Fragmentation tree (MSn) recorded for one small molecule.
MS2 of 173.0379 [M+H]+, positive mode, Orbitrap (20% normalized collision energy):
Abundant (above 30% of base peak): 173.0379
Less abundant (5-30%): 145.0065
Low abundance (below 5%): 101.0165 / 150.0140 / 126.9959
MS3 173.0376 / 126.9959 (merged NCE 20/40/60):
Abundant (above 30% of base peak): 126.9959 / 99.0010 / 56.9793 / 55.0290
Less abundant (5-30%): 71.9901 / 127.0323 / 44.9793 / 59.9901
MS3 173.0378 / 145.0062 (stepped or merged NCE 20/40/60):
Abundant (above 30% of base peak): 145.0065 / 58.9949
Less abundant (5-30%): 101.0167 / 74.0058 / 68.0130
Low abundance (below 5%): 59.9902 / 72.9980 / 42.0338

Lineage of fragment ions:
C6H9N2O2S+, minus C2H6O gives C4H3N2OS+
C6H9N2O2S+, minus C2H4 gives C4H5N2O2S+
formula	C6H8N2O2S
smiles	s1c(C(=O)O)cnc1NCC
